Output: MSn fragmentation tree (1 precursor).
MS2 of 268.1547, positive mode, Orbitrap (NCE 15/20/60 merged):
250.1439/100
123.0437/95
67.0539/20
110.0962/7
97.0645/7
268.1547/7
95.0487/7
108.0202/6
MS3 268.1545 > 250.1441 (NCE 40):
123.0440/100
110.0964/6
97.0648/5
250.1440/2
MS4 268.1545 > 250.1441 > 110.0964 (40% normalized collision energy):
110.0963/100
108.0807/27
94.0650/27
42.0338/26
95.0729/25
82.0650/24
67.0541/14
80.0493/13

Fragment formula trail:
C14H22NO4+ -(H2O)-> C14H20NO3+ -(C7H8O3)-> C7H12N+
1. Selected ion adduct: [M+H]+
2. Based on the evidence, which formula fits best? C14H21NO4
3. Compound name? 2-ethyl-N-[(4-hydroxyoxan-4-yl)methyl]-N-methylfuran-3-carboxamide
4. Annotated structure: CCc1occc1C(=O)N(C)CC1(O)CCOCC1
